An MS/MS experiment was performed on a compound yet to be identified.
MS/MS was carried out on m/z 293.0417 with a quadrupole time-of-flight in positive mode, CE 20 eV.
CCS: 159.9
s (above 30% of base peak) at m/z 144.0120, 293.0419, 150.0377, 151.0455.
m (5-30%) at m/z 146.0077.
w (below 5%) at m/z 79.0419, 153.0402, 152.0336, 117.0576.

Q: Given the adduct [M+H]+, what is the neutral mass? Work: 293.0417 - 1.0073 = 292.0344 Da.
Candidates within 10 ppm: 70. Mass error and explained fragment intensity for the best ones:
C7H11F3N2O5S +1.2 ppm, 100%
C13H12N2O2S2 +1.4 ppm, 100%
C9H8F3N4O2P +2.5 ppm, 100%
C10H13FN2O3S2 -2.5 ppm, 100%
Candidate C13H12N2O2S2 preferred (+1.4 ppm, RDBE 9); candidates such as C7H11F3N2O5S achieve the same coverage only with more heteroatom kinds.
Going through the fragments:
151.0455 C8H9NS+, loss of C5H4NO2S
150.0377 C8H8NS+, loss of C5H5NO2S
144.0120 C5H6NO2S+, loss of C8H7NS
79.0419 C5H5N+, loss of C8H8NO2S2
Fragment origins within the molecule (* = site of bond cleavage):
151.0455 *N1CCSc2ccccc21
150.0377 *N1CCSc2ccccc21
144.0120 *S(=O)(=O)c1cccnc1
79.0419 *c1cccnc1
Best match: 4-(pyridine-3-sulfonyl)-3,4-dihydro-2H-1,4-benzothiazine (C13H12N2O2S2), SMILES O=S(=O)(c1cccnc1)N1CCSc2ccccc21
